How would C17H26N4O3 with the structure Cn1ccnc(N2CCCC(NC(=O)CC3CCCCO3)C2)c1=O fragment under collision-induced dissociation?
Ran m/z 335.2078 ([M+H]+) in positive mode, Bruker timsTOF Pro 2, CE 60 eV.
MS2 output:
- 84.0808 (I=0.12) (C5H10N+)
- 85.0646 (I=0.26) (C5H9O+)
- 111.0553 (I=0.27) (C5H7N2O+)
- 138.0666 (I=0.56) (C6H8N3O+)
- 150.0669 (I=0.15) (C7H8N3O+)
- 163.0838 (I=0.14)
- 164.0825 (I=1.00) (C8H10N3O+)
- 192.1136 (I=0.43) (C10H14N3O+)
